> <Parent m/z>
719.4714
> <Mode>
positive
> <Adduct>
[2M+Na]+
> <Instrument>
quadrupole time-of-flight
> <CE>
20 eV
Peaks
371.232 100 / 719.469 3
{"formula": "C20H32N2O3", "fragments": "371.232 C20H32N2NaO3+"}
